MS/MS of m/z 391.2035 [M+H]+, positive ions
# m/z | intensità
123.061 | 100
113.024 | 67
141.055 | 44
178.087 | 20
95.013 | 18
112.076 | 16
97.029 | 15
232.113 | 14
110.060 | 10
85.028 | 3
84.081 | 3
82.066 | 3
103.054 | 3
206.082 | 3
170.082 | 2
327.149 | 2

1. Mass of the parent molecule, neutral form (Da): 390.1955
2. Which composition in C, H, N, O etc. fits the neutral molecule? C21H27FN2O4
3. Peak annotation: 178.087 C10H12NO2+; 123.061 C8H8F+; 113.024 C5H5O3+; 112.076 C6H10NO+; 95.013 C5H3O2+
4. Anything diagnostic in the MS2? 84.081 = tetrahydropyridinium (piperidine type)
5. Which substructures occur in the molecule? ester, amide, benzene ring, piperidine, aryl fluoride
6. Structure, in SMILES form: CCOC(=O)C1(C(=O)N2CCC(C(=O)NCc3ccc(C)c(F)c3)CC2)CC1
7. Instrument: Bruker timsTOF Pro 2
8. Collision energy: 40 eV
9. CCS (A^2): 193.8
